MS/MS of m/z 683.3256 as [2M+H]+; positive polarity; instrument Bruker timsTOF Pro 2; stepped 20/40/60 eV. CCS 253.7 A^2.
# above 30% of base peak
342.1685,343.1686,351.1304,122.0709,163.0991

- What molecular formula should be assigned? C16H19N7O2
- Peak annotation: 342.1685 C16H20N7O2+; 122.0709 C6H8N3+
- What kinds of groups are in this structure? amide; methoxy; benzene ring; pyrazole
- Which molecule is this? N-(2-methoxyphenyl)-3-methyl-5-{[(1-methyl-1H-1,2,3-triazol-5-yl)methyl]amino}-1H-pyrazole-4-carboxamide
- SMILES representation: COc1ccccc1NC(=O)c1c(C)n[nH]c1NCc1cnnn1C
